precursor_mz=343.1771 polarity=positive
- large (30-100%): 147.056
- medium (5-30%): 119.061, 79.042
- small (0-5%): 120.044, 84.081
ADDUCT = [M+H]+
CANDIDATE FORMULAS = C18H22N4O3 (+1.8 ppm), C14H30O7S (-4.1 ppm), C9H27N8O2PS (-5.0 ppm); 48 CHNOPSFCl formulas within 10 ppm
FORMULA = C18H22N4O3
PRECURSOR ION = C18H23N4O3+
SMILES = CC(C)C(=O)N1CCC(NC(=O)c2cc(-c3ccncc3)on2)CC1
INSTRUMENT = Bruker timsTOF Pro 2
COLLISION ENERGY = 40 eV
CCS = 205.1
